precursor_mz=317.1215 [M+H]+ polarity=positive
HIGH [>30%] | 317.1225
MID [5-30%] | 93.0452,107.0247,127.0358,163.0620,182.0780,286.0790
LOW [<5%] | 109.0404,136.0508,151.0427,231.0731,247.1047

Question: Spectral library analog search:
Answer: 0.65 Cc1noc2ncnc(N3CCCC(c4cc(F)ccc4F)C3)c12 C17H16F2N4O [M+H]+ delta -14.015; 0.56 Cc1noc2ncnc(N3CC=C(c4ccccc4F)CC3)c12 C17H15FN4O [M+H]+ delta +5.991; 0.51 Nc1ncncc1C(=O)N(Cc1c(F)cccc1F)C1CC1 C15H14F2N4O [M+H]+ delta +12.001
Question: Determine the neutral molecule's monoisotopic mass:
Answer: 316.1136
Question: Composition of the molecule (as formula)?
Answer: C16H14F2N4O
Question: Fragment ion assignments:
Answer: 286.0790 C15H10F2N3O+; 182.0780 C10H10F2N+; 163.0620 C7H7N4O+; 136.0508 C6H6N3O+; 127.0358 C7H5F2+
Question: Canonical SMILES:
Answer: Cc1noc2ncnc(N3CCC(c4c(F)cccc4F)C3)c12
Question: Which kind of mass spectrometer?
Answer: Bruker timsTOF Pro 2
Question: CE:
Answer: stepped 20/40/60 eV
Question: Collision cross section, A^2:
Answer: 170.6
